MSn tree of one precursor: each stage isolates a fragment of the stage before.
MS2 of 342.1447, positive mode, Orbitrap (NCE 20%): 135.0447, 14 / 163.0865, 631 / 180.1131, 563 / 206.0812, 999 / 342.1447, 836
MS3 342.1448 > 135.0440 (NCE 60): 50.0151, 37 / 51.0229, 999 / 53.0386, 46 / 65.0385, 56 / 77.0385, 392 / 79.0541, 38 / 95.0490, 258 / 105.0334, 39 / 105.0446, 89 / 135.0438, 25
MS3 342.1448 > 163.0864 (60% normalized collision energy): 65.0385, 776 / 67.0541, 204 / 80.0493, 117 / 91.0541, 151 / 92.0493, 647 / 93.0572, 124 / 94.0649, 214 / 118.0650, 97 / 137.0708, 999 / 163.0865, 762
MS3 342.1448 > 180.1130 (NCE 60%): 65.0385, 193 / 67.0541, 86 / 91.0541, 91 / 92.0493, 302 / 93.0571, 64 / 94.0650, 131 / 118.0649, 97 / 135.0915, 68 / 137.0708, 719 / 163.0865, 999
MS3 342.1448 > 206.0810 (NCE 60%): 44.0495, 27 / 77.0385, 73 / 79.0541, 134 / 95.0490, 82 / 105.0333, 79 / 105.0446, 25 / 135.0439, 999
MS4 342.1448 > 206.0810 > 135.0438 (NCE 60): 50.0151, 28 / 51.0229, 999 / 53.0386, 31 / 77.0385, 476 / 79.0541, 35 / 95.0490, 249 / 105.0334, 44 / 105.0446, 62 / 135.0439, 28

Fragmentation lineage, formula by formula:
C18H20N3O4+ -(C10H13N3O2)-> C8H7O2+
C18H20N3O4+ -(C9H9NO3)-> C9H11N2O+
C18H20N3O4+ -(C9H6O3)-> C9H14N3O+
C18H20N3O4+ -(C7H8N2O)-> C11H12NO3+ -(C3H5NO)-> C8H7O2+
Adduct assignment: [M+H]+. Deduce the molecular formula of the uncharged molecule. C18H19N3O4. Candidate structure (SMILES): O=C(Cc1ccc2c(c1)OCO2)NCCn1nc2c(cc1=O)CCC2.
